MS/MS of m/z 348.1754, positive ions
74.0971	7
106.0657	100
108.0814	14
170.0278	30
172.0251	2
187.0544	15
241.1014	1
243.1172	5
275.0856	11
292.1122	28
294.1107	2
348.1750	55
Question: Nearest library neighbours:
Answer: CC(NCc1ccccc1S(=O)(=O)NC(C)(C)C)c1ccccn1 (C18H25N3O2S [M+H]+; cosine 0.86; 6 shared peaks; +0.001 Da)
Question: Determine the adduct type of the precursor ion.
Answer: [M+H]+
Question: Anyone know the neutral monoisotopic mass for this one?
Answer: 347.1667
Question: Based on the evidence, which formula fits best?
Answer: C18H25N3O2S
Question: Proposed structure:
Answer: CC(NCc1ccccc1S(=O)(=O)NC(C)(C)C)c1cccnc1
Question: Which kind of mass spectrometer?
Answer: Bruker timsTOF Pro 2
Question: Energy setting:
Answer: 20 eV
Question: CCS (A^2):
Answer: 183.3
